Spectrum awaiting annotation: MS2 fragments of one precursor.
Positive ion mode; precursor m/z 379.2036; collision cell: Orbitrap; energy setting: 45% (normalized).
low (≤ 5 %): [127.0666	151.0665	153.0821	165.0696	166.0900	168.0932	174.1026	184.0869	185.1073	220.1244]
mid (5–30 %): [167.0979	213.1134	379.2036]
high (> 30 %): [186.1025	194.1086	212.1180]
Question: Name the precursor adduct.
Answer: [M+H]+
Question: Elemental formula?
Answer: C21H23FN6
Question: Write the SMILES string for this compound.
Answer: Cc1nc(C2CC2)nc(N2CCN(c3nc4c(cc3C#N)CCC4)CC2)c1F
